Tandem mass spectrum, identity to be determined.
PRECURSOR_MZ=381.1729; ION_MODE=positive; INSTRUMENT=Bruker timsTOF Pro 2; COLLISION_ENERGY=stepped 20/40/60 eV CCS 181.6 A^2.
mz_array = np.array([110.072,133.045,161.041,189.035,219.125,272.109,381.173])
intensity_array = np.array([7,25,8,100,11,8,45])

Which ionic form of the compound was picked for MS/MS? [M+H]+
The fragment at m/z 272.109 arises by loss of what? C5H7N3
Identify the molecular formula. C21H21FN4O2
double_bond_equivalents: 13
Q: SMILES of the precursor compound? c1(N(C)C2CCN(C(=O)c3occc3-c3ccc(F)cc3)CC2)cccnn1
Compound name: N-{1-[3-(4-fluorophenyl)furan-2-carbonyl]piperidin-4-yl}-N-methylpyridazin-3-amine
